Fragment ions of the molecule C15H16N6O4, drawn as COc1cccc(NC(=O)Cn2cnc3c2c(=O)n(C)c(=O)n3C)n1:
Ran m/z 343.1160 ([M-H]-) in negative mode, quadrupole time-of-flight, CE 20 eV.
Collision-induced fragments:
136.051 157
179.057 586 C7H7N4O2-
193.073 178 C8H9N4O2-
219.053 76 C9H7N4O3-
297.081 27
343.115 999 C15H15N6O4-
Collision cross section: 194.8
